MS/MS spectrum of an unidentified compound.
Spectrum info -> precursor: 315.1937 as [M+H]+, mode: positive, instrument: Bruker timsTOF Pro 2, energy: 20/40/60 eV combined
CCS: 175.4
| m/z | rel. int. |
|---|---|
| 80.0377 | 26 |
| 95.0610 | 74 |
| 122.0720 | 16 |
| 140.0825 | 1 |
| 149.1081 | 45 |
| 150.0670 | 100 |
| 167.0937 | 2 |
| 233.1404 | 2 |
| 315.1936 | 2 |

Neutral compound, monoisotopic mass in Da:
314.1855
Annotated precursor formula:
C16H23N6O+
For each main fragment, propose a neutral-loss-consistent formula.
150.0670 C7H8N3O+, 149.1081 C9H13N2+, 122.0720 C6H8N3+, 95.0610 C5H7N2+, 80.0377 C4H4N2+
Assignment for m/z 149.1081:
C9H13N2+
What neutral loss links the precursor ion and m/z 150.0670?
C9H15N3
Which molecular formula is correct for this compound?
C16H22N6O
Rings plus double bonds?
9
What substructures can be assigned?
amide, aniline nitrogen, piperidine, pyrazole
Q: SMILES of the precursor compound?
CN(C)c1cnc(C(=O)N2CCCCC2c2cnn(C)c2)cn1
Common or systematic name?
N,N-dimethyl-5-[2-(1-methyl-1H-pyrazol-4-yl)piperidine-1-carbonyl]pyrazin-2-amine
